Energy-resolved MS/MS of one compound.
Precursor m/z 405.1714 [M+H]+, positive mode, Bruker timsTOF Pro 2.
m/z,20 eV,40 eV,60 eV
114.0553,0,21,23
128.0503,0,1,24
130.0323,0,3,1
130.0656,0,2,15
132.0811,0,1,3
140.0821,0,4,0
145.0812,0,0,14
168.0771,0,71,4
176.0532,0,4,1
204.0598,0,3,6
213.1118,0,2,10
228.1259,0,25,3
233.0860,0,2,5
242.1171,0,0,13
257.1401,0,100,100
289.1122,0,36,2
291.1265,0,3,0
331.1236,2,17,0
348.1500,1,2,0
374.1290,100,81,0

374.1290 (C17H20N5O3S+) is most intense at low collision energy but is overtaken by 257.1401 (C14H17N4O+) at high collision energy.
formula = C18H24N6O3S
smiles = C(=O)(CSc1nnc(N2CCOCC2)n1-c1ccccc1CC)NC(=O)NC
